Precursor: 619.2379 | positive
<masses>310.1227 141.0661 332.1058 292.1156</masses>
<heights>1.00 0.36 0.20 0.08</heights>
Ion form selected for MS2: [2M+H]+
Molecular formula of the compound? C14H19N3O3S
Annotated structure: O=C1CNCCN1CC(=O)N1CCOC(c2cccs2)C1
Instrument: Bruker timsTOF Pro 2
CE: 20/40/60 eV combined
CCS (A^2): 243.9
